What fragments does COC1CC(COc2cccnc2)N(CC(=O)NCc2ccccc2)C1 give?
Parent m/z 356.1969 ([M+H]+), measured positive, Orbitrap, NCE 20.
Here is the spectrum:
mass=261.1596;height=100
mass=229.1336;height=6
mass=224.1029;height=8
mass=133.0757;height=6
